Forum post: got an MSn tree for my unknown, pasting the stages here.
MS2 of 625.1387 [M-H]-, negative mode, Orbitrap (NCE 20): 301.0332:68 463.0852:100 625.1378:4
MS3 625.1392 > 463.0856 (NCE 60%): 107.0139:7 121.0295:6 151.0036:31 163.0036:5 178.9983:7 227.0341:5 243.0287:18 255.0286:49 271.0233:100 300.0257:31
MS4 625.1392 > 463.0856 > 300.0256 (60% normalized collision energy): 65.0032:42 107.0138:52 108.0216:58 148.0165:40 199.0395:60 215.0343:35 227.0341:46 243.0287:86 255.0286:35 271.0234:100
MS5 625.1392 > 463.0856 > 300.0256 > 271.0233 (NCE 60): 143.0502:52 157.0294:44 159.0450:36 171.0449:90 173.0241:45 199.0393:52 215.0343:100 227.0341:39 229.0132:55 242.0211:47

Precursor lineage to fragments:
C27H29O17- -(C6H10O5)-> C21H19O12- -(C6H11O5)-> C15H8O7- -(CHO)-> C14H7O6-
Suggest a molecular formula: C27H30O17
Structural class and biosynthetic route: Shikimates and Phenylpropanoids > Flavonoids > Flavonols
Predicted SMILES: O=c1c(OC2OC(CO)C(O)C(O)C2O)c(-c2ccc(OC3OC(CO)C(O)C(O)C3O)c(O)c2)oc2cc(O)cc(O)c12
Title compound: Quercetin 3,4'-diglucoside
